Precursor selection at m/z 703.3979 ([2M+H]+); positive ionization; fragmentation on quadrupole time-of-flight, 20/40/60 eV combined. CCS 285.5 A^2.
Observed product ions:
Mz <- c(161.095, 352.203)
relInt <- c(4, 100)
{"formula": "C21H25N3O2", "fragments": "352.203 C21H26N3O2+; 161.095 C11H13O+", "smiles": "CC(C)(C)c1ccc(C(=O)N2CCN(C(=O)c3ccncc3)CC2)cc1"}
